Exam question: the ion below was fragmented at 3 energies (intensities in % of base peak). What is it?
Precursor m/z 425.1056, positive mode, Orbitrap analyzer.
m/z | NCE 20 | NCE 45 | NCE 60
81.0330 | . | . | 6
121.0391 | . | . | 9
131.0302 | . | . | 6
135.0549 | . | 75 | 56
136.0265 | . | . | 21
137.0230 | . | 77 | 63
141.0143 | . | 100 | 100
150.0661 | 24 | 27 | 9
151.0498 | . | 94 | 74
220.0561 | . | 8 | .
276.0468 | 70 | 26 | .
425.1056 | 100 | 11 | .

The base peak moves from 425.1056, C21H15F2N4O4+, at the lowest energy to 141.0143, C7H3F2O+, at the highest.
- The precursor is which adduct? [M+H]+
- Candidate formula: C21H14F2N4O4
- Resolved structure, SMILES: COc1ccc(-c2noc(-c3ccc(NC(=O)c4cc(F)cc(F)c4)cc3O)n2)cn1
